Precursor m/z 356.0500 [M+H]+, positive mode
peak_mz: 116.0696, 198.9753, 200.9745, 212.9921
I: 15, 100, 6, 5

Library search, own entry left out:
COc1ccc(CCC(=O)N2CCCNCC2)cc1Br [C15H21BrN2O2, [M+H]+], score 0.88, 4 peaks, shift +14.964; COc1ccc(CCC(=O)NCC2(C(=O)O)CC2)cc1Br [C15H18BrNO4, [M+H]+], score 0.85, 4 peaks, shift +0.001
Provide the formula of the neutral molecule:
C15H18BrNO4
Annotated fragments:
212.9921 C9H10BrO+; 198.9753 C8H8BrO+; 116.0696 C5H10NO2+
Canonical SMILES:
COc1ccc(CCC(=O)N2CCCC2C(=O)O)cc1Br
Which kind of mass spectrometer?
Bruker timsTOF Pro 2
Which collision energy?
40 eV
Collision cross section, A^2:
168.5
